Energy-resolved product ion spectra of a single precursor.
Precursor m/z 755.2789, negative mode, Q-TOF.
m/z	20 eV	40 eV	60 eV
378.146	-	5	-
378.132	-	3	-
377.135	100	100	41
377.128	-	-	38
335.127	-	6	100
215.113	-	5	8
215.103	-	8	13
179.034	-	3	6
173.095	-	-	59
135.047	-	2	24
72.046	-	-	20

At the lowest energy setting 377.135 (C18H21N2O7-) is the base peak; at the highest, 335.127 (C16H19N2O6-) is.
Which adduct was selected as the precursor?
[2M-H]-
Assigned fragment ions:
377.135 C18H21N2O7-; 335.127 C16H19N2O6-; 215.103 C9H15N2O4-; 173.095 C7H13N2O3-; 135.047 C8H7O2-; 72.046 C3H6NO-
Top-ranked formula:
C18H22N2O7
Suggested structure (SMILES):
CC(=O)N(CC(=O)O)CC1CN(C(=O)Cc2ccc3c(c2)OCO3)CCO1
